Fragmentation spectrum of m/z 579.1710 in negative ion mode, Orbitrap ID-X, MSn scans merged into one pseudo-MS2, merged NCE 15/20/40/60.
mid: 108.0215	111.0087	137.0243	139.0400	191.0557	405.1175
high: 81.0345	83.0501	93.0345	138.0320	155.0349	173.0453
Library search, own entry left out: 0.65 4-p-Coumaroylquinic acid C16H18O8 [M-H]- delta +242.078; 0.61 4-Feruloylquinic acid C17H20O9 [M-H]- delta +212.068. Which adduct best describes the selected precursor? [M-H]-. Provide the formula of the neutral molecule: C27H32O14. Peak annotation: 173.0453 C7H9O5-; 155.0349 C7H7O4-; 138.0320 C7H6O3-; 93.0345 C6H5O-; 83.0501 C5H7O-. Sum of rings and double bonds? 12. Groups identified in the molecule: ester; phenol; alcohol; glycoside; benzene ring. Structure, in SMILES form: O=C(OCC1OC(Oc2ccc(O)cc2COC(=O)C2(O)C(O)CCC(O)C2O)C(O)C(O)C1O)c1ccccc1.
